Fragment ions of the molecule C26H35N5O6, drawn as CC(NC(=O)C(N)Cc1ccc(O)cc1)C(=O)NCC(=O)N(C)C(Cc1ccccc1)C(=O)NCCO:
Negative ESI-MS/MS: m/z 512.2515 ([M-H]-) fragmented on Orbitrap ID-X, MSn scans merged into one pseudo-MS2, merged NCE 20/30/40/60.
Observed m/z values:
308.1239 100
512.2487 81 C26H34N5O6-
158.0932 75 C6H12N3O2-
321.1553 66 C15H21N4O4-
101.0718 38 C4H9N2O-
74.0245 29
290.1134 21 C14H16N3O4-
251.1027 19
